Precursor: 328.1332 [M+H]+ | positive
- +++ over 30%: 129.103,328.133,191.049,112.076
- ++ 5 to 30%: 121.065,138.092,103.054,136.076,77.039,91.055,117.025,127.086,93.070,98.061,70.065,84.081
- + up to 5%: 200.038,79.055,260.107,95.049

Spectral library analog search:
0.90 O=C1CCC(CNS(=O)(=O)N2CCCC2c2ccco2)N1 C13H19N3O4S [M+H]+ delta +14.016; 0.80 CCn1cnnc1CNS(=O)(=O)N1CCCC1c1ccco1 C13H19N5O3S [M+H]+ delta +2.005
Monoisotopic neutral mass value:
327.1253
Determine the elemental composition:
C14H21N3O4S
Product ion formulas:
138.092 C8H12NO+, 136.076 C8H10NO+, 129.103 C6H13N2O+, 121.065 C8H9O+, 112.076 C6H10NO+, 103.054 C8H7+, 91.055 C7H7+, 77.039 C6H5+
Candidate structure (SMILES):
CN1CC(NS(=O)(=O)N2CCCC2c2ccco2)CCC1=O
Identified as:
2-(furan-2-yl)-N-(1-methyl-6-oxopiperidin-3-yl)pyrrolidine-1-sulfonamide
MS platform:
Bruker timsTOF Pro 2
Which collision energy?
20/40/60 eV combined
Collision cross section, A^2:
169.5
